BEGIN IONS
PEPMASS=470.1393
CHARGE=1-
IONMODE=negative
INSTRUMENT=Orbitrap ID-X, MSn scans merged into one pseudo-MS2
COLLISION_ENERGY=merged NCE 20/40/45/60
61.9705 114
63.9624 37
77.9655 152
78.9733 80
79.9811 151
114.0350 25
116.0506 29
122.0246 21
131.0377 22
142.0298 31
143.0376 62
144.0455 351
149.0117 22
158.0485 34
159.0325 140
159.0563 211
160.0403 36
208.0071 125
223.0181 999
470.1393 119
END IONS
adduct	[M-H]-
formula	C23H25N3O6S
smiles	COc1ccc(NC(=O)C2CCN(S(=O)(=O)c3ccc4[nH]c(=O)ccc4c3)CC2)c(OC)c1
